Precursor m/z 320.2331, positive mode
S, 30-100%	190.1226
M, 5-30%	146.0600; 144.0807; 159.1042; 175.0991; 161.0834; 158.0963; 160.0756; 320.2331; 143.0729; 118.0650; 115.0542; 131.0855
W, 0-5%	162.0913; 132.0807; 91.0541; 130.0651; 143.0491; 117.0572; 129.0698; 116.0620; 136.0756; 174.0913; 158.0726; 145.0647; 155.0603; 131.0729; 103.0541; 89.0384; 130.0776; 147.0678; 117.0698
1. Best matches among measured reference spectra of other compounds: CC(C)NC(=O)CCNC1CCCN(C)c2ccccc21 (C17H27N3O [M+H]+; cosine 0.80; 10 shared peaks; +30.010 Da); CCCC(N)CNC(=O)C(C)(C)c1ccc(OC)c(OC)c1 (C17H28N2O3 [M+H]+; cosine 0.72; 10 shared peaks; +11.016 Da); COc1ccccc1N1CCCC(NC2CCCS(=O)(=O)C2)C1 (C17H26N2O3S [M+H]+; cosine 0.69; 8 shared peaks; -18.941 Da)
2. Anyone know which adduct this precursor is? [M+H]+
3. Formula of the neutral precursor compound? C18H29N3O2
4. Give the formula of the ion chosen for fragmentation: C18H30N3O2+
5. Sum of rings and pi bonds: 6
6. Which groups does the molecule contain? alcohol; methoxy; tertiary amine; aniline nitrogen; benzene ring; piperazine
7. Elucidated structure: COc1c(N)ccc2c1CCCC(N1CCN(CCO)CC1)C2
8. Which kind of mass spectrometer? Orbitrap ID-X, MSn scans merged into one pseudo-MS2
9. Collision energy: NCE 20/30/40/60 merged
